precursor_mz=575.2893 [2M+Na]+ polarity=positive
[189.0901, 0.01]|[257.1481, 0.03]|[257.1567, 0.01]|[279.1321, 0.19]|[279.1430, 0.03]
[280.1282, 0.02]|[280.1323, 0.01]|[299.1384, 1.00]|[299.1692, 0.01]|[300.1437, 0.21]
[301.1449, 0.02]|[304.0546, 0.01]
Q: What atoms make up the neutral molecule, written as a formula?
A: C13H17FN6
Q: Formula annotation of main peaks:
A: 299.1384 C13H17FN6Na+
Q: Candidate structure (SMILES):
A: CC1(F)CCCN(c2cc(-n3cccn3)nc(N)n2)C1
Q: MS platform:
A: Bruker timsTOF Pro 2
Q: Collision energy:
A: 20/40/60 eV combined
Q: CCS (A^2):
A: 246.6
